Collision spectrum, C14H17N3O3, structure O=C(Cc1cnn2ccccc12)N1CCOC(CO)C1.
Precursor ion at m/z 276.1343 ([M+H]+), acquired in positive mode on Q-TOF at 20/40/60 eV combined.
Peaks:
```
78.035 9 C5H4N+
104.050 24
118.087 10 C5H12NO2+
131.061 100 C8H7N2+
132.057 10
159.056 13 C9H7N2O+
276.135 50 C14H18N3O3+
```
Ion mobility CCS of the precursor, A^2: 166.6
